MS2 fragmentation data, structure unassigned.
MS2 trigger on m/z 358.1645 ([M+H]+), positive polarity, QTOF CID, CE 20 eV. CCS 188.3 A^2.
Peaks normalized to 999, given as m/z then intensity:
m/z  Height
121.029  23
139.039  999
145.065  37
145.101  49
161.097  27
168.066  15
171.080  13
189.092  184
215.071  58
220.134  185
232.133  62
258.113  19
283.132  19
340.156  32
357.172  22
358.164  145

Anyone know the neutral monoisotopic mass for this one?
357.1576
Can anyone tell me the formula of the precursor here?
C20H24NO5+
What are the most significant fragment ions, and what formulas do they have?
232.133 C14H18NO2+, 220.134 C13H18NO2+, 215.071 C13H11O3+, 189.092 C12H13O2+, 139.039 C7H7O3+
Formula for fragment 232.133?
C14H18NO2+
Molecular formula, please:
C20H23NO5
Total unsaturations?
10
Molecular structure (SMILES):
Cc1oc(CN(C)C(=O)C2CCCOC2c2ccccc2)cc1C(=O)O
